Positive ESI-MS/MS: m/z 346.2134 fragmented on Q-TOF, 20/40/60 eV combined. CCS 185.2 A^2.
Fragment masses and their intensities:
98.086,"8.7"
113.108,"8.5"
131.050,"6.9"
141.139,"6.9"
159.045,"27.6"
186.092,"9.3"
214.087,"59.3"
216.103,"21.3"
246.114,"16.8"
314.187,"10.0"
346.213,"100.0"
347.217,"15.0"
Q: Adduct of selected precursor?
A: [M+H]+
Q: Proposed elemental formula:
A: C19H27N3O3
Q: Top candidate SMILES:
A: COCc1c(C(=O)NC(C)CN2CCN(C)CC2)oc2ccccc12
